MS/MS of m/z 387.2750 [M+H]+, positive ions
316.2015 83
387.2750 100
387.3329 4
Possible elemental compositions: C12H32F2N10O2 (-0.1 ppm), C22H34N4O2 (-1.2 ppm), C13H36FN8O2P (-1.5 ppm), C17H34F4N4O (+2.2 ppm), C15H34N10S (-2.9 ppm); 13 CHNOPSFCl formulas within 5 ppm
Formula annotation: C22H34N4O2
Write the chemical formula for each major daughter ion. 316.2015 C18H26N3O2+
Inferred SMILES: CCN(CC)C(=O)c1cccc(NC(=O)CN2CCCC(N3CCCC3)C2)c1
Instrument: Orbitrap ID-X
Energy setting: NCE 20%
